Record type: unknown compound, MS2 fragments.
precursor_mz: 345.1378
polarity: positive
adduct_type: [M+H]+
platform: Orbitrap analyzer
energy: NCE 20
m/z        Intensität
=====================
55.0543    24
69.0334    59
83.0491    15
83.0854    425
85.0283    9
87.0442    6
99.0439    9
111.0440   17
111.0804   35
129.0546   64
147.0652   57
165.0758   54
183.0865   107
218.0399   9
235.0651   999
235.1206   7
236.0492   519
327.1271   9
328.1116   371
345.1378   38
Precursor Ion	C17H21N4O2S+
Formula	C17H20N4O2S
Groups	amide; aniline nitrogen; benzene ring; thiazole
Smiles	NC(=O)c1nc(Nc2ccccc2)sc1NC(=O)C1CCCCC1
